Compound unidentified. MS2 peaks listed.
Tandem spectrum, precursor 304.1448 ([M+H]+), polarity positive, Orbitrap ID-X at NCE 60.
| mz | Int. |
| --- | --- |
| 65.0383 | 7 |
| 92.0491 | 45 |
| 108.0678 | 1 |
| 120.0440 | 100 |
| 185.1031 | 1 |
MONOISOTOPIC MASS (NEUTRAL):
303.1372
Proposed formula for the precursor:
C19H18N3O+
List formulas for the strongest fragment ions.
120.0440 C7H6NO+; 92.0491 C6H6N+
Fragment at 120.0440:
C7H6NO+
Loss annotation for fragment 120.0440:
C12H12N2
Determine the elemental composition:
C19H17N3O
What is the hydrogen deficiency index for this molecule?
13
Present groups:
amide; aniline nitrogen; benzene ring
SMILES:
Nc1ccccc1C(=O)Nc1ccc(Nc2ccccc2)cc1
